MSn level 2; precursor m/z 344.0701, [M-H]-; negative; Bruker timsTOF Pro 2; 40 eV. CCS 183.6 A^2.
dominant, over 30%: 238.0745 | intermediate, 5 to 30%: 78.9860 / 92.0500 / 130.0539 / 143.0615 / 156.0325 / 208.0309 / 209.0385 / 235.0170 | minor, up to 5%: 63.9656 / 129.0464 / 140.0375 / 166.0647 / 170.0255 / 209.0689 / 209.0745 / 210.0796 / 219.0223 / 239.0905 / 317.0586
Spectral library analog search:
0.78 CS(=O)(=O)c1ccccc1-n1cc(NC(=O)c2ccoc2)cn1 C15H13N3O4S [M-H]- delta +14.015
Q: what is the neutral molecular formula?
C16H15N3O4S
SMILES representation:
Cc1occc1C(=O)Nc1cnn(-c2ccccc2S(C)(=O)=O)c1
